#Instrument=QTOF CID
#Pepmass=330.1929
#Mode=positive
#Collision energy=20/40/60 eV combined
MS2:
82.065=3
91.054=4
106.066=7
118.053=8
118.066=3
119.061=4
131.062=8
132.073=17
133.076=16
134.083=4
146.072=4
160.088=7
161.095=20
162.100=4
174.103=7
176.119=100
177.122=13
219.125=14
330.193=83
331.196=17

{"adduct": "[M+H]+", "neutral_mass": "329.1852", "precursor_ion": "C17H24N5O2+", "fragments": "219.125 C11H15N4O+; 176.119 C10H14N3+; 133.076 C8H9N2+; 131.062 C8H7N2+; 118.053 C7H6N2+", "formula": "C17H23N5O2", "rdbe": "9", "groups": "amide; aniline nitrogen; pyrrolidine", "smiles": "C(C)c1nc(C)c(C(=O)N2CCCC2c2ccc(N(C)C)nn2)o1"}
